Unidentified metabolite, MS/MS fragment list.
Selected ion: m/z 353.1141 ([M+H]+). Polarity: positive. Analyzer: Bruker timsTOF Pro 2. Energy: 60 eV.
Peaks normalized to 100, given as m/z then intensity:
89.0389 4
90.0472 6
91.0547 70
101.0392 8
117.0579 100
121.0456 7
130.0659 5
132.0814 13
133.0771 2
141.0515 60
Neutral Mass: 352.1057
Precursor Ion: C17H19F2N2O2S+
Fragments: 141.0515 C8H7F2+; 117.0579 C8H7N+; 91.0547 C7H7+
Diagnostic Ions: 91.0547 = benzyl/tropylium
Formula: C17H18F2N2O2S
Rdbe: 9
Groups: sulfonamide; benzene ring; pyridine
Smiles: O=S(=O)(Cc1ccc(C(F)F)cc1)NCC1(c2ccccn2)CC1
